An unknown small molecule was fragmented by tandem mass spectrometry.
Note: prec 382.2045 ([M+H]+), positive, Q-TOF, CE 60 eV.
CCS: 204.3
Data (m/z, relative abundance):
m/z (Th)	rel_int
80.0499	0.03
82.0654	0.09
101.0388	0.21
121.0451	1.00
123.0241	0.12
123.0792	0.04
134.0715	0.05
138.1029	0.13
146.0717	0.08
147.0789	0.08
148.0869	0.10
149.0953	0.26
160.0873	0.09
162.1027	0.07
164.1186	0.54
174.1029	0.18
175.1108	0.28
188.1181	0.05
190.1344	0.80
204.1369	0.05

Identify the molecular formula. C21H24FN5O
Structure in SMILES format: n1cc(-c2ccc(F)cc2)oc1CN1CCN(c2nccc(C(C)C)n2)CC1
